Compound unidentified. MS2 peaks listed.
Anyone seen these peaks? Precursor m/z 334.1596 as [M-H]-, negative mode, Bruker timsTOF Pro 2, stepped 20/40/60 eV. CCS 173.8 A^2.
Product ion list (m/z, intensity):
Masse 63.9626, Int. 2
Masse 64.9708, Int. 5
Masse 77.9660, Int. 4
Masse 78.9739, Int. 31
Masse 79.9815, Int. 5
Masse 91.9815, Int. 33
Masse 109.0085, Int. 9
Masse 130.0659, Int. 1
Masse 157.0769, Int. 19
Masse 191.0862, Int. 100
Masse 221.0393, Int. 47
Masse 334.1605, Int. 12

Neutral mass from [M-H]-: 334.1596 + 1.0073 = 335.1669 Da.
The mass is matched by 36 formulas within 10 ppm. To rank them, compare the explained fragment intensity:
C17H25N3O2S +0.4 ppm, 100%
C14H26FN3O3S -3.0 ppm, 70%
C14H29N3O2S2 -9.7 ppm, 70%
C15H19F2N7 -0.4 ppm, 69%
Fragment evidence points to C17H25N3O2S; deviation +0.4 ppm, 7 rings plus double bonds.
Fragments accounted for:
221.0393 C10H9N2O2S-, loss of C7H15N
191.0862 C7H15N2O2S-, loss of C10H9N
157.0769 C10H9N2-, loss of C7H15NO2S
91.9815 CH2NO2S-, loss of C16H22N2
79.9815 H2NO2S-, loss of C17H22N2
78.9739 HNO2S-, loss of C17H23N2
64.9708 HO2S-, loss of C17H23N3
These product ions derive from CN(C1CCCCC1)S(=O)(=O)NCCc1c[nH]c2ccccc12, molecular formula C17H25N3O2S.
